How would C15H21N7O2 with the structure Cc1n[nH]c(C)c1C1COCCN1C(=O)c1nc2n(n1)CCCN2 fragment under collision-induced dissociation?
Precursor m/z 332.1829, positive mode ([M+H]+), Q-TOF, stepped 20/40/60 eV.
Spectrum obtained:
(122.0465,150) "C4H4N5+"
(123.0318,96) "C4H3N4O+"
(138.0904,25) "C8H12NO+"
(139.0871,57) "C7H11N2O+"
(150.0779,467) "C6H8N5+"
(151.0618,654) "C6H7N4O+"
(194.1039,1000) "C8H12N5O+"
(236.1146,305) "C10H14N5O2+"
(332.1837,89) "C15H22N7O2+"
